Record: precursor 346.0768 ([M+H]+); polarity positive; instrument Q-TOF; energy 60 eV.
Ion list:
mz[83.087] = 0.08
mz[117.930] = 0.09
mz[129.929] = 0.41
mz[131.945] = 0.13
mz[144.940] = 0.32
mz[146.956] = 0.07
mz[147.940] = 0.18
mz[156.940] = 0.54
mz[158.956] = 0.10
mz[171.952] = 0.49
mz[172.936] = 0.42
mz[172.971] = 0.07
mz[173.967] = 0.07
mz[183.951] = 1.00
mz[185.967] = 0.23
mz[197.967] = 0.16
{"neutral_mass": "345.0688", "formula": "C13H20BrN3O3", "rdbe": "5", "groups": "ester; alcohol; aniline nitrogen; pyrimidine; aryl bromide", "smiles": "CCOC(=O)c1ncc(Br)c(NCC(O)C(C)(C)C)n1"}
